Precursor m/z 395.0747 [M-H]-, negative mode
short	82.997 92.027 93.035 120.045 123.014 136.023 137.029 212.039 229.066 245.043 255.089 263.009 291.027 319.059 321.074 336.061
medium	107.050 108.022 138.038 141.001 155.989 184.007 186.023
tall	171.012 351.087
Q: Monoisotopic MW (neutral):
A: 396.0814
Q: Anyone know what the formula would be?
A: C17H20N2O5S2
Q: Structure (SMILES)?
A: c1(OC)ccc(S(=O)(=O)N2CCN(Cc3ccsc3C(=O)O)CC2)cc1
Q: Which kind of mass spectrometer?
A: Bruker timsTOF Pro 2
Q: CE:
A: 40 eV
Q: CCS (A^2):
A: 181.3
